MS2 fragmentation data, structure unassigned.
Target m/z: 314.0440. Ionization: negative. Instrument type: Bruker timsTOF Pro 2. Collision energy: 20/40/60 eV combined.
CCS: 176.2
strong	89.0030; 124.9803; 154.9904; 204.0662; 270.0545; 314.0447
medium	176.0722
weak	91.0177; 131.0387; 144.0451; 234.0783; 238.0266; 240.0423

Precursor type [M-H]-; M(neutral) = 314.0440 + 1.0073 = 315.0513 Da.
Of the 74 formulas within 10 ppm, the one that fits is C13H14ClNO6 (+1.0 ppm, RDBE 7).
Main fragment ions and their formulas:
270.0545 C12H13ClNO4-, loss of carbon dioxide (CO2)
234.0783 C12H12NO4-, loss of CHClO2
204.0662 C11H10NO3-, loss of C2H3ClO3
154.9904 C7H4ClO2-, loss of C6H9NO4
124.9803 C6H2ClO-, loss of C7H11NO5
89.0030 C6HO-, loss of C7H12ClNO5
Fragment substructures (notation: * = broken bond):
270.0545 *C(CCOC)NC(=O)c1cc(Cl)c2c(c1)OCO2
234.0783 *c1cc(C(=O)NC(*)CCOC)cc2c1OCO2
154.9904 *c1cc(Cl)c2c(c1)OCO2
Correct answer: COCCC(NC(=O)c1cc(Cl)c2c(c1)OCO2)C(=O)O with formula C13H14ClNO6
